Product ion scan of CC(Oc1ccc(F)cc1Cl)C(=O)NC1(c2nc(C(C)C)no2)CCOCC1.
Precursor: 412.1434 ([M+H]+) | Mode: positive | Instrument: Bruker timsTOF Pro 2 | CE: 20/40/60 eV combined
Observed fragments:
abundant [above 30% of base peak] at m/z 100.076 [C5H10NO+], 123.056, 173.017 [C8H7ClFO+], 195.114, 300.080 [C14H16ClFNO3+], 412.145 [C19H24ClFN3O4+].
less abundant [5-30%] at m/z 78.034 [C5H4N+], 82.066 [C5H8N+], 95.061, 109.046 [C7H6F+], 165.103.
